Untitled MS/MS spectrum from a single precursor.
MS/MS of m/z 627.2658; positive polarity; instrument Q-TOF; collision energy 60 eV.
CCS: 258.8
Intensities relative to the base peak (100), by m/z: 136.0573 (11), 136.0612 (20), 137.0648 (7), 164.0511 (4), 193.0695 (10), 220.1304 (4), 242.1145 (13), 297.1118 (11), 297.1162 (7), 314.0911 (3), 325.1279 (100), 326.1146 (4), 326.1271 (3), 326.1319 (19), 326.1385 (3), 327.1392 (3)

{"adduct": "[2M+Na]+", "formula": "C15H18N4O3", "smiles": "COCCn1cc(C(=O)NC2CCc3c(O)cccc32)nn1"}
